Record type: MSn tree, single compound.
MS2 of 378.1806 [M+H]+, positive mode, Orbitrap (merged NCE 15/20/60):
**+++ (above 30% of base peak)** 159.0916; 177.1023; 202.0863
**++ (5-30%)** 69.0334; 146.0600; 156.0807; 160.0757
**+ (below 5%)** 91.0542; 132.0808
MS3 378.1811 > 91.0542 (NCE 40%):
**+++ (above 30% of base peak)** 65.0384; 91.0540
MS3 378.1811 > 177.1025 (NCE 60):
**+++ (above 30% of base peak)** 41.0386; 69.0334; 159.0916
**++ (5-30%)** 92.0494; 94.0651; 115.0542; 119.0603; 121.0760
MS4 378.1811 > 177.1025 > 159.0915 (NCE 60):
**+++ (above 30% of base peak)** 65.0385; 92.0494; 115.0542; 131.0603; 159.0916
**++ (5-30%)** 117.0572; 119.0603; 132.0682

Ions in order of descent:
C22H24N3O3+ -(C15H17N3O3)-> C7H7+
C22H24N3O3+ -(C12H11NO2)-> C10H13N2O+ -(H2O)-> C10H11N2+
{"formula": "C22H23N3O3", "smiles": "O=C1Cc2cc(CCCC(=O)Nc3ccccc3N3CCCC3=O)ccc2N1"}
